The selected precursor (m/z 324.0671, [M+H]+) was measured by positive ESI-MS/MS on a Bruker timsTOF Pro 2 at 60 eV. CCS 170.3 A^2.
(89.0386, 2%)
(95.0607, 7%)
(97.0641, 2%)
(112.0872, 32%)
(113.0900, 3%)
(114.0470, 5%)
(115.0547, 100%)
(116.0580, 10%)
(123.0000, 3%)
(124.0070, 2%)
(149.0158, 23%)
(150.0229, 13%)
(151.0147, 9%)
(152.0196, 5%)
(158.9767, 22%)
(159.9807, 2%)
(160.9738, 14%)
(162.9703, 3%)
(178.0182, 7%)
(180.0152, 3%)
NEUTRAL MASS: 323.0592
CANDIDATE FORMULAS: C15H15Cl2N3O (+1.9 ppm), C6H13F4N7S2 (-3.6 ppm), C13H13N3O5S (+6.9 ppm), C16H10ClN5O (+7.5 ppm); 83 CHNOPSFCl formulas within 10 ppm
FORMULA: C15H15Cl2N3O
SMILES: Cc1n[nH]c(NC(=O)C2CC2c2c(Cl)cccc2Cl)c1C
